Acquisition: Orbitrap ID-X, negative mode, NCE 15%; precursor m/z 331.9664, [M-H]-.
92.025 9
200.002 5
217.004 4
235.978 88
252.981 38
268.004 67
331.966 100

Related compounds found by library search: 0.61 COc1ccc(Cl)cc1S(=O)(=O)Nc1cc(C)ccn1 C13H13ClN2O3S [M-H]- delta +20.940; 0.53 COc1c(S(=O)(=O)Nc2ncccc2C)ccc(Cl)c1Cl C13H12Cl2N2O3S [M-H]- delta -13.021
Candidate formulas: C11H9Cl2N3O3S (-1.5 ppm), C12H10Cl2NO4P (+3.7 ppm), C13H2F2N3O4P (-4.3 ppm); 42 CHNOPSFCl formulas within 5 ppm
Empirical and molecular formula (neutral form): C11H9Cl2N3O3S
What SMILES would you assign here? COc1nccnc1NS(=O)(=O)c1cccc(Cl)c1Cl
